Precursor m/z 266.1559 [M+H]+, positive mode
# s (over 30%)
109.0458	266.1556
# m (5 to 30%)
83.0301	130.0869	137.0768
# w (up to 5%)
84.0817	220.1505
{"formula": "C15H20FNO2", "diagnostic_ions": "109.0458 = fluorobenzyl, 84.0817 = tetrahydropyridinium (piperidine type)", "smiles": "CC(CN1CCCCC1C(=O)O)c1ccc(F)cc1", "instrument": "Bruker timsTOF Pro 2", "collision_energy": "stepped 20/40/60 eV", "ccs": "157.9"}
